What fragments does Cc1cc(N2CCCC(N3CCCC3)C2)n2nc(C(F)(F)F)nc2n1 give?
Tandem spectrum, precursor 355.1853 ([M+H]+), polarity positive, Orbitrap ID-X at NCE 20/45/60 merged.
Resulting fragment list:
strong (>30%): 355.1854 284.1120 230.0648 177.0383
medium (5-30%): 256.0805 228.0693 218.0648 132.0807 110.0963 84.0806 67.0540
weak (<5%): 254.0848 201.0384 153.1387 138.1275 134.0348 126.0661 108.0555 65.0385 55.0541
